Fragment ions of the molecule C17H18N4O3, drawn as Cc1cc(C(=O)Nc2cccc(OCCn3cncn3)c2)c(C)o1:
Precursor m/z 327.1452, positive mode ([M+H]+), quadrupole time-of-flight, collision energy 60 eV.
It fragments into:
70.0399/3
81.0336/32
95.0494/7
123.0446/100
